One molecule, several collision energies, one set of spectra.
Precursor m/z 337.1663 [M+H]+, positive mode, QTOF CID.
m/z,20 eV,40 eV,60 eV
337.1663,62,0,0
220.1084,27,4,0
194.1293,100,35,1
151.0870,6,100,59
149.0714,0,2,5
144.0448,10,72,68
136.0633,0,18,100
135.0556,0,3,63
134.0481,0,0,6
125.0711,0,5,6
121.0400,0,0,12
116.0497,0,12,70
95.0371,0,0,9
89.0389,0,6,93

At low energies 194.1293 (C10H16N3O+) dominates the spectrum; 136.0633 (C7H8N2O+) does so at high energies.
Formula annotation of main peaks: 220.1084 C11H14N3O2+, 194.1293 C10H16N3O+, 151.0870 C8H11N2O+, 144.0448 C9H6NO+, 136.0633 C7H8N2O+, 135.0556 C7H7N2O+, 121.0400 C6H5N2O+, 116.0497 C8H6N+. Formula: C19H20N4O2. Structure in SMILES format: COc1cccnc1N1CCN(C(=O)c2cc3ccccc3[nH]2)CC1.
